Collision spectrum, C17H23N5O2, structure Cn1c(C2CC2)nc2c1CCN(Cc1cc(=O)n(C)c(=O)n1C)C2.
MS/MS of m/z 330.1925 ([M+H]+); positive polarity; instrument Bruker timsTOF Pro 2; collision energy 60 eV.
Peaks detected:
+++ (> 30 %): 133.077; 134.084; 147.092; 149.108. ++ (5–30 %): 94.065; 108.069; 121.077; 161.109. + (≤ 5 %): 80.051; 82.066; 132.069; 141.066.
